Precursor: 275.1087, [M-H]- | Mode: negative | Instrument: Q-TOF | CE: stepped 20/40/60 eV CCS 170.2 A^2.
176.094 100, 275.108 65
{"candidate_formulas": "C12H16N6S (+0.9 ppm), C13H18F2O4 (-4.8 ppm), C14H17ClN4 (+6.5 ppm), C6H18F2N6O2S (-7.3 ppm), C8H18F2N2O6 (+9.7 ppm); 26 CHNOPSFCl formulas within 10 ppm", "formula": "C12H16N6S", "smiles": "Cn1c(CNc2nc(C3CC3)ns2)nnc1C1CC1"}
